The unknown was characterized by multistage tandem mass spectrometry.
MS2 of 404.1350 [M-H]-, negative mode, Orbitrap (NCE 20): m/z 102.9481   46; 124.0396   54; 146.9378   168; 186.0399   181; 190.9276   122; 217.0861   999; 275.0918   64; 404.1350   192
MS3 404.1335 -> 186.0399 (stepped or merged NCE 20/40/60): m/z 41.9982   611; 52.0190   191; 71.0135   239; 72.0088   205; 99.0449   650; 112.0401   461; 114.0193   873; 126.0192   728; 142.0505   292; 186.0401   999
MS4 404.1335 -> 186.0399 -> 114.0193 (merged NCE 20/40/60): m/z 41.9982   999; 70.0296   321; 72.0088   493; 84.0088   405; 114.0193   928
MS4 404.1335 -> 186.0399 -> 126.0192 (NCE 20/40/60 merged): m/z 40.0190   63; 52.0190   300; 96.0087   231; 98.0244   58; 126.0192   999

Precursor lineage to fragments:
C20H22NO8- -(C13H14O3)-> C7H8NO5- -(C3H4O2)-> C4H4NO3-
C20H22NO8- -(C13H14O3)-> C7H8NO5- -(C2H4O2)-> C5H4NO3-
MolecularFormula:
C20H23NO8
Structure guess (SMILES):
CCCc1cc(=O)oc2c(C)c(OCC(=O)NC(CCC(=O)O)C(=O)O)ccc12
Proposed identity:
EiM07-16914
